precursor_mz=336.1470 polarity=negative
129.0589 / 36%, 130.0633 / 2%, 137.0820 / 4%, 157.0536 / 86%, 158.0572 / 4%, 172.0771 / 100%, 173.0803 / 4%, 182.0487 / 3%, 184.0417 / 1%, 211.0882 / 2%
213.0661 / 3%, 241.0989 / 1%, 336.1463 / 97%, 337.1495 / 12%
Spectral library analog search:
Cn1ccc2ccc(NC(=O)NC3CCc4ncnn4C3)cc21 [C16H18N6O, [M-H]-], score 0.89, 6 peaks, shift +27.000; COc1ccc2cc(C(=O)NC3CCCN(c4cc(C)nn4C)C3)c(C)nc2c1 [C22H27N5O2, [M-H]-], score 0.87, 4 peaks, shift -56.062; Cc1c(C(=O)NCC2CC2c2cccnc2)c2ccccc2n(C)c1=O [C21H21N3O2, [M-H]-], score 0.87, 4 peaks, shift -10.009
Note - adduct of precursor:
[M-H]-
Neutral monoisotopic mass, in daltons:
337.1539
Molecular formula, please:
C18H19N5O2
Major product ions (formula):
172.0771 C11H10NO-, 137.0820 C6H9N4-, 129.0589 C9H7N-
What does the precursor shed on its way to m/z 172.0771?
C7H8N4O
Please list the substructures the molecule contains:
amide; methoxy; benzene ring; pyrimidine
Resolved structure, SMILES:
COc1cccc(-c2c[nH]cc2C(=O)NCCNc2ncccn2)c1
Instrument:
Bruker timsTOF Pro 2
CE:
20/40/60 eV combined
CCS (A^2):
186.0
